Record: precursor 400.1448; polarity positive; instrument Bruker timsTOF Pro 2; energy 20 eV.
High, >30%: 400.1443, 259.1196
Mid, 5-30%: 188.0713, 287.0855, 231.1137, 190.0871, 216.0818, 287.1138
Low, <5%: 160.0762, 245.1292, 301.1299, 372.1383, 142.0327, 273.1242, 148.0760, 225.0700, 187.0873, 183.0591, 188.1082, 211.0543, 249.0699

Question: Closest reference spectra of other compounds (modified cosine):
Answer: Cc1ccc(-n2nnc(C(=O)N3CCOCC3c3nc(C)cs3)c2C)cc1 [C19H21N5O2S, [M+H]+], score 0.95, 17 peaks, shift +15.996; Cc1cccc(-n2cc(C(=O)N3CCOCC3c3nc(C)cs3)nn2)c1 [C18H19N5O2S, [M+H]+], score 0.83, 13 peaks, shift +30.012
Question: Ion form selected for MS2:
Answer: [M+H]+
Question: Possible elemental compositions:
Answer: C19H21N5O3S (+2.5 ppm), C19H21F4N3S (-4.3 ppm), C12H24F3NO10 (+5.7 ppm), C12H24ClFN7O3P (+6.1 ppm); 131 CHNOPSFCl formulas within 10 ppm
Question: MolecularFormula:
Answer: C19H21N5O3S
Question: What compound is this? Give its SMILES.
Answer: c1(OC)ccc(-n2nnc(C(=O)N3CCOCC3c3nc(C)cs3)c2C)cc1
Question: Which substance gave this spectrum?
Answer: 4-[1-(4-methoxyphenyl)-5-methyl-1H-1,2,3-triazole-4-carbonyl]-3-(4-methyl-1,3-thiazol-2-yl)morpholine
